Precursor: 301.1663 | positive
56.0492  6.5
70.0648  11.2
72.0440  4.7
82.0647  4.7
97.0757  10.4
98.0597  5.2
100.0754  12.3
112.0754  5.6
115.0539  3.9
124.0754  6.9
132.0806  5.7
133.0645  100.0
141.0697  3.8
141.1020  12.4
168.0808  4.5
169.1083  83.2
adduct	[M+H]+
neutral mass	300.1586
formula	C16H20N4O2
rdbe	9
smiles	OC1c2ccccc2CC1n1cc(CN2CCOCC2)nn1
instrument	Orbitrap ID-X
collision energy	30% (normalized)
